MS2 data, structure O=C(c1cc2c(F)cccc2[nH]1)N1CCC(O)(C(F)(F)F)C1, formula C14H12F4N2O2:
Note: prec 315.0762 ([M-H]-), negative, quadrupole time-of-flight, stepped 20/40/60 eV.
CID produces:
**BIG PEAKS** 134.0417 245.0733
**MID-SIZE PEAKS** 189.0471 227.0626 315.0766
**SMALL PEAKS** 68.9967 110.0252 114.0356 133.0341 159.0361 216.0338 217.0777 218.0625
